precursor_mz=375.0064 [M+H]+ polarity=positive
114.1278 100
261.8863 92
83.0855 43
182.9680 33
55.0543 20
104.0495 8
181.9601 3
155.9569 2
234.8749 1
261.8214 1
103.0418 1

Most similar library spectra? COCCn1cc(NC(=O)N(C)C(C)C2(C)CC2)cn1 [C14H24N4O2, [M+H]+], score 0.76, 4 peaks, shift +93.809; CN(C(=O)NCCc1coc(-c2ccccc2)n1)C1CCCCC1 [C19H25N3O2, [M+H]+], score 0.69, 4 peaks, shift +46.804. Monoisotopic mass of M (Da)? 373.9993. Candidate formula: C14H20Br2N2. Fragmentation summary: 261.8863 C7H6Br2N+; 182.9680 C7H6BrN+; 181.9601 C7H5BrN+; 114.1278 C7H16N+; 83.0855 C6H11+; 55.0543 C4H7+. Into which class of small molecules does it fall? Benzenoids > Benzene and substituted derivatives > Phenylmethylamines. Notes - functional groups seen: tertiary amine; aniline nitrogen; benzene ring; aryl bromide. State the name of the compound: bromhexine. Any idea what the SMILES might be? CN(Cc1cc(Br)cc(Br)c1N)C1CCCCC1. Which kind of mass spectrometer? Orbitrap ID-X. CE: NCE 60%.
